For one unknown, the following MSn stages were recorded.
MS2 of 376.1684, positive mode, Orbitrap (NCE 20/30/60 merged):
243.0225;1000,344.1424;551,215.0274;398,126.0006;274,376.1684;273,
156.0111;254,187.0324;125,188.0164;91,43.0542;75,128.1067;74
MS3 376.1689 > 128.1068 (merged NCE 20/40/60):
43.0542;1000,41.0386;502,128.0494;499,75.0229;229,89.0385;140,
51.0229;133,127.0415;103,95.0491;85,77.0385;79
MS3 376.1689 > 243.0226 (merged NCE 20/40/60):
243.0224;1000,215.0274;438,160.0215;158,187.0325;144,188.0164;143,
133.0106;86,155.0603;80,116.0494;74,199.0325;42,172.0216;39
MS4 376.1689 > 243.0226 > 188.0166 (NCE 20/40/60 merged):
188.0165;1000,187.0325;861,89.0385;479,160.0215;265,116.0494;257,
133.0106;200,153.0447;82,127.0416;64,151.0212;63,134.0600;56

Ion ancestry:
C19H26N3O3S+ -(C12H12N2O2S)-> C7H14NO+
C19H26N3O3S+ -(C7H19NO)-> C12H7N2O2S+ -(C2HNO)-> C10H6NOS+
What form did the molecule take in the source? [M+H]+
What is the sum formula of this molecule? C19H25N3O3S
Which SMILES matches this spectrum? CCCN(CCC)C(=O)c1ccc(NC(=O)c2scnc2COC)cc1
